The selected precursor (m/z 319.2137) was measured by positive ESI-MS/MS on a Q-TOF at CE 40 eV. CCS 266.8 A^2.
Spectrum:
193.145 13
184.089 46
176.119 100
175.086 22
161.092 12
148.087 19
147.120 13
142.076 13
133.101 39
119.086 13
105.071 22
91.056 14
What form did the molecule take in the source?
[M+H]+
Formula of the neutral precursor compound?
C17H26N4O2
Which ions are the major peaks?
193.145 C10H17N4+; 176.119 C10H14N3+; 175.086 C10H11N2O+; 148.087 C8H10N3+; 91.056 C7H7+
What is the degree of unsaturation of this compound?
7
Structure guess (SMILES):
CCc1nnc(C2CC(O)C(CNC(=O)C(C)=C3CCC3)C2)[nH]1
Putative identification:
2-cyclobutylidene-N-{[(1R,2R,4S)-4-(5-ethyl-4H-1,2,4-triazol-3-yl)-2-hydroxycyclopentyl]methyl}propanamide
